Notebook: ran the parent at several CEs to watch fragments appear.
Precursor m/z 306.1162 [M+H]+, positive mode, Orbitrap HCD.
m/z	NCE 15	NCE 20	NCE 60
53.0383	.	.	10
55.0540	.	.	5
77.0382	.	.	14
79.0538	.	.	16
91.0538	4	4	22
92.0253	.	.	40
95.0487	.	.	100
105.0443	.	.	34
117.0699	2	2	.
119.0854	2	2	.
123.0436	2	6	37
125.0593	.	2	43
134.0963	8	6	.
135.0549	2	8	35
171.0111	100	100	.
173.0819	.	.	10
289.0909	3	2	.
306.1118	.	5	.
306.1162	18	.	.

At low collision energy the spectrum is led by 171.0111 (C7H7O3S+); at high energy, 95.0487 (C6H7O+) takes over.
Question: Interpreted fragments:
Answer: 171.0111 C7H7O3S+, 95.0487 C6H7O+, 92.0253 C6H4O+, 91.0538 C7H7+, 79.0538 C6H7+, 77.0382 C6H5+
Question: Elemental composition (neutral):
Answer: C16H19NO3S
Question: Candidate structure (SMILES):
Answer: COc1ccc(S(=O)(=O)NCCCc2ccccc2)cc1
